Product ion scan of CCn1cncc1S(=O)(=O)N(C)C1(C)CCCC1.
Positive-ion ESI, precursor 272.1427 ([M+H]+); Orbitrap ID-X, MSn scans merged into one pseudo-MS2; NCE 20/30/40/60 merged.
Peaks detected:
m/z 190.064 100 = C6H12N3O2S+ / 162.033 25 = C4H8N3O2S+ / 67.029 7 = C3H3N2+ / 272.143 6 = C12H22N3O2S+ / 59.990 5 / 87.001 2 = C2H3N2S+
